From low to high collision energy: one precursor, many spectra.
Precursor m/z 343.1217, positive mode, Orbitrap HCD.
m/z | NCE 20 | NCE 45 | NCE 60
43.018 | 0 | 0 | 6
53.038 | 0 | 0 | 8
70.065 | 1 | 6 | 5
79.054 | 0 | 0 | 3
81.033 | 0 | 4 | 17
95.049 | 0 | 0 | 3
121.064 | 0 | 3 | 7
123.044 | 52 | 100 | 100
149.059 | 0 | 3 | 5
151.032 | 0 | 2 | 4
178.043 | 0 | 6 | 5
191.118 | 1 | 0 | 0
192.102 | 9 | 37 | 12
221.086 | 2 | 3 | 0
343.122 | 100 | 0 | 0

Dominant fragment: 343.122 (C17H19N4O2S+) at low energy, 123.044 (C7H7O2+) at high energy.
- Precursor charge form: [M+H]+
- What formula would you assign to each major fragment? 192.102 C11H14NO2+; 123.044 C7H7O2+; 81.033 C5H5O+
- Suggest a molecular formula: C17H18N4O2S
- Annotated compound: 1-(2,5-dimethylfuran-3-carbonyl)-4-{thieno[3,2-d]pyrimidin-4-yl}piperazine
- Any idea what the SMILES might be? Cc1cc(C(=O)N2CCN(c3ncnc4ccsc34)CC2)c(C)o1
